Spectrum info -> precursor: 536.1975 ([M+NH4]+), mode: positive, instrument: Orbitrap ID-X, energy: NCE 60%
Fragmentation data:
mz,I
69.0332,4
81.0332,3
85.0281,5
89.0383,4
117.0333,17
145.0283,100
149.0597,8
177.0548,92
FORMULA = C22H30O14
GROUPS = ester; phenol; alcohol; methoxy; glycoside; benzene ring
NAME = Arillatose B
SMILES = C1(CO)OC(CO)(OC2OC(COC(=O)C=Cc3ccc(O)c(OC)c3)C(O)C(O)C2O)C(O)C1O
REPORTED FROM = Beta vulgaris
